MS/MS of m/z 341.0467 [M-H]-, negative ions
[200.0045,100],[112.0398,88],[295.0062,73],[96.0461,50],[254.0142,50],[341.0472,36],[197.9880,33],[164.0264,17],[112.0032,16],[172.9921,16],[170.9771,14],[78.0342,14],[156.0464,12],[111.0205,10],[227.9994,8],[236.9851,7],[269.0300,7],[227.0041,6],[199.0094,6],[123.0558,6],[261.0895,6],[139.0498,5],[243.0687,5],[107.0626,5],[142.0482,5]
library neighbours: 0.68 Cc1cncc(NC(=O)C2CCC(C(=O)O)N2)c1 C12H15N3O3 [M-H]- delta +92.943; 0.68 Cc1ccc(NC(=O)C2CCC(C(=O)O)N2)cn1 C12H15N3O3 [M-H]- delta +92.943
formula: C15H16Cl2N2O3
fragments: 295.0062 C13H9Cl2N2O2-; 200.0045 C9H8Cl2N-; 112.0398 C5H6NO2-
smiles: O=C(O)C1CCC(C(=O)N2CCc3ccc(Cl)c(Cl)c3C2)N1
instrument: Bruker timsTOF Pro 2
collision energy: 40 eV
ccs: 180.6
